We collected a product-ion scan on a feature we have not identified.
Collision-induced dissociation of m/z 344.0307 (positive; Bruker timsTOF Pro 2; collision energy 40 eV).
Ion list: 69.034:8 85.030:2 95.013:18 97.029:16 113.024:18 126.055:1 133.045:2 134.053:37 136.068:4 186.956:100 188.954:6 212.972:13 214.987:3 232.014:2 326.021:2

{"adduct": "[M+H]+", "formula": "C14H15BrFNO3", "smiles": "O=C(O)C1(C(=O)NCCCc2ccc(Br)cc2F)CC1"}
